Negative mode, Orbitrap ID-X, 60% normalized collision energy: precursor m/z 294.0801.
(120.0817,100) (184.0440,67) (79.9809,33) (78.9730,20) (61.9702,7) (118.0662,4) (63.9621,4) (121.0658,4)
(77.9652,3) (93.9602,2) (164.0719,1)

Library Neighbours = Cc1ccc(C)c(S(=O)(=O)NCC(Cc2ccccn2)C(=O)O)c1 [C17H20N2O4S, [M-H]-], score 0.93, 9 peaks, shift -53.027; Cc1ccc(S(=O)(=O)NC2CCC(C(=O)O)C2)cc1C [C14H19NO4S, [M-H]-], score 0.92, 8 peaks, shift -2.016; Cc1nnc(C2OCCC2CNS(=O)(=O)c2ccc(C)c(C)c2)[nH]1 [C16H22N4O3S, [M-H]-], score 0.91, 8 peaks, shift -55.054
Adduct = [M-H]-
Neutral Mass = 295.0878
Formula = C14H17NO4S
Fragments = 184.0440 C8H10NO2S-, 79.9809 H2NO2S-, 78.9730 HNO2S-
Rdbe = 7
Smiles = Cc1ccc(S(=O)(=O)NC2C=CC(C(=O)O)C2)cc1C
